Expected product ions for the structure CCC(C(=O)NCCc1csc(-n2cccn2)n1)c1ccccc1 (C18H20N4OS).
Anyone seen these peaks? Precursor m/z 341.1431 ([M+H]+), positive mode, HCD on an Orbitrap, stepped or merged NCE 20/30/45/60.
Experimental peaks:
70.9946	0.134
91.0538	1.000
119.0852	0.391
138.0369	0.302
166.0431	0.287
178.0432	0.878
195.0697	0.367
341.1426	0.551
